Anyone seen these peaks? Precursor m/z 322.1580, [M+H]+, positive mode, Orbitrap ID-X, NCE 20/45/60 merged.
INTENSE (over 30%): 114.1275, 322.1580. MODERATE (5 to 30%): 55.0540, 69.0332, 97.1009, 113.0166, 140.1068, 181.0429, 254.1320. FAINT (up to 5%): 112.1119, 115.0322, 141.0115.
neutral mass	321.1511
formula	C16H23N3O2S
precursor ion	C16H24N3O2S+
fragments	254.1320 C12H20N3OS+; 181.0429 C8H9N2OS+; 114.1275 C7H16N+; 113.0166 C4H5N2S+; 69.0332 C4H5O+
smiles	CCC1CCCCN1C(=O)Cc1csc(NC(=O)C2CC2)n1
